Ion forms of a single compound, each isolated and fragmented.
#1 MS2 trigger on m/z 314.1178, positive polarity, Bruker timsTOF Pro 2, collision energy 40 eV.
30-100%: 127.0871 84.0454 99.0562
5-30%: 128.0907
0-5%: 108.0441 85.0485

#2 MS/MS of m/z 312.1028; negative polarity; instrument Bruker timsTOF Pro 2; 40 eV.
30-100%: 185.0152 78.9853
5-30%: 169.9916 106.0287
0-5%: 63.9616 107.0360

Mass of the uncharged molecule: 313.1105 from 314.1178 as [M+H]+; 313.1101 from 312.1028 as [M-H]-.
{"formula": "C13H19N3O4S", "fragments": "from the [M-H]- precursor, 185.0152 C7H7NO3S-; 169.9916 C6H4NO3S-; 106.0287 C6H4NO-; 78.9853 CH3O2S-; 63.9616 O2S-", "smiles": "C(COc1ccc(NS(C)(=O)=O)cc1)NC(=O)N1CCC1"}
